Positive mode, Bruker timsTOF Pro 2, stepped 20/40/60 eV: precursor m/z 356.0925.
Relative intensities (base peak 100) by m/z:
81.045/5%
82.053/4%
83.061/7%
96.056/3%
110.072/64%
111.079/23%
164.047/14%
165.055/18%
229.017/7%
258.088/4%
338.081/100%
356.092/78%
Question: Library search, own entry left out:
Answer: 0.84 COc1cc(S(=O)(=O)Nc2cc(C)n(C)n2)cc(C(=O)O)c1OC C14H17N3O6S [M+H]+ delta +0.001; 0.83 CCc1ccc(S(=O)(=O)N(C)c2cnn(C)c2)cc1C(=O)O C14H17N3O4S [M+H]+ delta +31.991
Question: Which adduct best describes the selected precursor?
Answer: [M+H]+
Question: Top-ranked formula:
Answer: C14H17N3O6S
Question: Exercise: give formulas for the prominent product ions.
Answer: 338.081 C14H16N3O5S+; 111.079 C7H11O+; 110.072 C5H8N3+
Question: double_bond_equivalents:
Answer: 8
Question: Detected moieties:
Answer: carboxylic acid, methoxy, sulfonamide, benzene ring, pyrazole
Question: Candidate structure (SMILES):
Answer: COc1cc(S(=O)(=O)N(C)c2ccn(C)n2)cc(C(=O)O)c1OC
Question: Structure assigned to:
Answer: 2,3-dimethoxy-5-[methyl(1-methyl-1H-pyrazol-3-yl)sulfamoyl]benzoic acid
